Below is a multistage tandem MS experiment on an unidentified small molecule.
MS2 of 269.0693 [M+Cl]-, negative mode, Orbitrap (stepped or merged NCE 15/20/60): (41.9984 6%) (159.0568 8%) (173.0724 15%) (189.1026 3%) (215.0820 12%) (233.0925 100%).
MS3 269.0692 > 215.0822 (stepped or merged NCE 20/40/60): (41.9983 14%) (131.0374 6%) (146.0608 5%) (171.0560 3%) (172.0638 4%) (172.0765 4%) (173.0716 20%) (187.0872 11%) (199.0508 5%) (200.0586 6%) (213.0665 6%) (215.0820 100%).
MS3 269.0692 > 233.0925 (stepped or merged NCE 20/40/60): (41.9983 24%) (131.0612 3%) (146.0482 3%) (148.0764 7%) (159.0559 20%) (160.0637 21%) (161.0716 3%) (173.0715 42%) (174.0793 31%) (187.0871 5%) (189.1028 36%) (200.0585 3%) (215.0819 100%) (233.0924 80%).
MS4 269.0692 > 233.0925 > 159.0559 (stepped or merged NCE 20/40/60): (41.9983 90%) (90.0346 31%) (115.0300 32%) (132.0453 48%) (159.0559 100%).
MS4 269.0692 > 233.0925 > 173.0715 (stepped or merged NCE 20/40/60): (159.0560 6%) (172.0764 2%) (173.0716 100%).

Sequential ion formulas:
C12H14ClN2O3- -(ClH3O)-> C12H11N2O2-
C12H14ClN2O3- -(ClH)-> C12H13N2O3- -(C3H6O2)-> C9H7N2O-
C12H14ClN2O3- -(ClH)-> C12H13N2O3- -(C2H4O2)-> C10H9N2O-
Question: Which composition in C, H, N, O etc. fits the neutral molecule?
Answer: C12H14N2O3
Question: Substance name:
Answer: 3-{trimethyl-[1,2]oxazolo[5,4-b]pyridin-5-yl}propanoic acid
Question: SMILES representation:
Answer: Cc1nc2onc(C)c2c(C)c1CCC(=O)O
